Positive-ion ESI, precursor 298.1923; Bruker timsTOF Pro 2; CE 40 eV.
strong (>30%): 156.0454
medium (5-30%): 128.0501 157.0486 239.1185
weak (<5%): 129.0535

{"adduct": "[M+H]+", "formula": "C18H23N3O", "smiles": "CC(C)NC1CCCN(C(=O)c2ccc3cccnc3c2)C1", "name": "N-(propan-2-yl)-1-(quinoline-7-carbonyl)piperidin-3-amine"}
